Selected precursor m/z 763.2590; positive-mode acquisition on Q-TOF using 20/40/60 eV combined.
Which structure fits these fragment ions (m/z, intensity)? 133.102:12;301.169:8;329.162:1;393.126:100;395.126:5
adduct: [2M+Na]+
formula: C20H22N2O3S
fragments: 133.102 C10H13+
groups: sulfone; benzene ring
smiles: Cc1ccc(-c2noc(CS(=O)(=O)Cc3ccc(C(C)C)cc3)n2)cc1
